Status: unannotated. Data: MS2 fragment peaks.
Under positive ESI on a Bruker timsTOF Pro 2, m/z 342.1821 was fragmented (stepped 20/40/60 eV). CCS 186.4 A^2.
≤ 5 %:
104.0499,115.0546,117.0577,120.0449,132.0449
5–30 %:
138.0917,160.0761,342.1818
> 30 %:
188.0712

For [M+H]+ the neutral molecule weighs 342.1821 - 1.0073 = 341.1748.
Tolerance 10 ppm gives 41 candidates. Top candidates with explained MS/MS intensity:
C19H23N3O3 +2.6 ppm, 100%
C9H21F2N9O3 +3.8 ppm, 91%
C14H24ClN7O +5.1 ppm, 100%
C13H24N7O2P +5.6 ppm, 100%
C12H20FN9O2 +7.1 ppm, 100%
Tied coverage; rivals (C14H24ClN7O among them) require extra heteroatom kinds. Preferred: C19H23N3O3, +2.6 ppm, RDBE 10.
Product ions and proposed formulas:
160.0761 C10H10NO+, loss of C9H14N2O2
132.0449 C8H6NO+, loss of C11H18N2O2
120.0449 C7H6NO+, loss of C12H18N2O2
117.0577 C8H7N+, loss of C11H17N2O3
104.0499 C7H6N+, loss of C12H18N2O3
Candidate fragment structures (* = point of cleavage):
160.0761 *c1ccc(N2CCCC2=O)cc1
Note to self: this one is c1(-c2nc(C3CCOC(C)(C)C3)no2)ccc(N2CCCC2=O)cc1, C19H23N3O3.
